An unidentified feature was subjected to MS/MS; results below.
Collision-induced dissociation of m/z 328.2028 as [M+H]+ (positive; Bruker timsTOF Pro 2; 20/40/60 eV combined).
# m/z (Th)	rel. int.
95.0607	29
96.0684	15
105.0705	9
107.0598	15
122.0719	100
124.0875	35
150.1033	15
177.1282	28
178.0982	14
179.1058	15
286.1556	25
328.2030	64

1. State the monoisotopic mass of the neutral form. 327.1947
2. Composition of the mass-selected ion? C19H26N3O2+
3. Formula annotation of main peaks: 124.0875 C6H10N3+; 122.0719 C6H8N3+; 95.0607 C5H7N2+
4. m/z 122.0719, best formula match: C6H8N3+
5. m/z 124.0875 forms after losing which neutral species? C13H16O2
6. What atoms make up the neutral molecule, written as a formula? C19H25N3O2
7. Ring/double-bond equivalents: 9
8. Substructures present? amide; benzene ring; pyrazole
9. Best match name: 2-[5-methyl-2-(propan-2-yl)phenoxy]-1-{1H,4H,5H,6H,7H-pyrazolo[4,3-c]pyridin-5-yl}propan-1-one
10. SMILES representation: Cc1ccc(C(C)C)c(OC(C)C(=O)N2CCc3[nH]ncc3C2)c1
